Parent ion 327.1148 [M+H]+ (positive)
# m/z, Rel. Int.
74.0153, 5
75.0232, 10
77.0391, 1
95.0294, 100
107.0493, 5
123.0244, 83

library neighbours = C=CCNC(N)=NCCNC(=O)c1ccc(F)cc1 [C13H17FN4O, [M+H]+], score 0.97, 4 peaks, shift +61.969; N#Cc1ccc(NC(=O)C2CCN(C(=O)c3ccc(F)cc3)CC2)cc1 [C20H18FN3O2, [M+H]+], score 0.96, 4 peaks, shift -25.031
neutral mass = 326.1067
formula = C18H15FN2O3
fragments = 123.0244 C7H4FO+; 107.0493 C7H7O+; 95.0294 C6H4F+; 75.0232 C6H3+; 74.0153 C6H2+
smiles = O=C1CC(Cc2ccc(NC(=O)c3cccc(F)c3)cc2)C(=O)N1
instrument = Bruker timsTOF Pro 2
collision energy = 60 eV
ccs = 173.5
